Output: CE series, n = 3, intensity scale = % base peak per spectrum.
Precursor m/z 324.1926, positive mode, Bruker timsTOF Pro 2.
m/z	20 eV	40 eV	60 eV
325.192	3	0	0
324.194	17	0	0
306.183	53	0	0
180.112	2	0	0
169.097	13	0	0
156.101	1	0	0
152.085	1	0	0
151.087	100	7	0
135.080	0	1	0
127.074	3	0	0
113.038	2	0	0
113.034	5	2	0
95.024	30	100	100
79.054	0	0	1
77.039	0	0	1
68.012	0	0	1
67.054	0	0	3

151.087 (C8H11N2O+) rules the low-energy spectrum, and 95.024 (C4H3N2O+) rules the high-energy one.
{"adduct": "[M+H]+", "fragments": "306.183 C16H24N3O3+, 151.087 C8H11N2O+, 95.024 C4H3N2O+", "formula": "C16H25N3O4", "smiles": "CC(C)(C)n1cc(C(=O)NCC(C(=O)O)C2CCOCC2)cn1"}
